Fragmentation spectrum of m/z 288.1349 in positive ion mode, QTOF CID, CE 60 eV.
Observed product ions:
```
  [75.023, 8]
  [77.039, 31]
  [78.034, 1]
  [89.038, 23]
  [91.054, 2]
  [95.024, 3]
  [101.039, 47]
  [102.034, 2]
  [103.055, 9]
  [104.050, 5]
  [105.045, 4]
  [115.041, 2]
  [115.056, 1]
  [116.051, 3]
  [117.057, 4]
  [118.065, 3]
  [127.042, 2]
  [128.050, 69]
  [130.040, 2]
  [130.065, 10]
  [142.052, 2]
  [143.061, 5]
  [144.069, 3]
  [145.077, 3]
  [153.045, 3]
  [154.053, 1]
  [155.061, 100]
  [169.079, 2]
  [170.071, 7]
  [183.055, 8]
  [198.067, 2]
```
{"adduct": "[M+H]+", "formula": "C15H17N3O3", "smiles": "CC(C)C(=O)NCc1cccc(-n2ccc(C(=O)O)n2)c1", "name": "1-{3-[(2-methylpropanamido)methyl]phenyl}-1H-pyrazole-3-carboxylic acid"}
